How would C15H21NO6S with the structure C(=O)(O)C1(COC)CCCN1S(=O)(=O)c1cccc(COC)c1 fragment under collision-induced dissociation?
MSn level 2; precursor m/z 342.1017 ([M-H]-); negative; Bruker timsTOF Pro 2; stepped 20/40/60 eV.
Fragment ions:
strong (>30%): 168.9965 [C7H5O3S-] 185.0277 [C8H9O3S-]
medium (5-30%): 63.9628 [O2S-] 105.0346 [C7H5O-] 121.0662 [C8H9O-] 266.0860 [C13H16NO3S-] 342.1035 [C15H20NO6S-]
weak (<5%): 137.0603 170.0977
Collision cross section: 172.8
